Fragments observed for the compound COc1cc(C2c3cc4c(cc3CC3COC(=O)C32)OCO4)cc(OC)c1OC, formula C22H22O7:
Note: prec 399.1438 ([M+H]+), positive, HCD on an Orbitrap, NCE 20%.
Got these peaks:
231.065	999	C13H11O4+
187.075	247	C12H11O2+
157.065	75	C11H9O+
173.060	41	C11H9O2+
185.060	25	C12H9O2+
129.070	23	C10H9+
213.055	22	C13H9O3+
